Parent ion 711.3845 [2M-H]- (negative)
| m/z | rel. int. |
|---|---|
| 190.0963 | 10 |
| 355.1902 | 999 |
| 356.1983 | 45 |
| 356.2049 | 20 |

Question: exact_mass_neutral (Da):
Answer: 356.1961
Question: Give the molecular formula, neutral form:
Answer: C18H24N6O2
Question: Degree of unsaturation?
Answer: 10
Question: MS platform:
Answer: Bruker timsTOF Pro 2
Question: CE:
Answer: stepped 20/40/60 eV
Question: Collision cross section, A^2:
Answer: 268.2
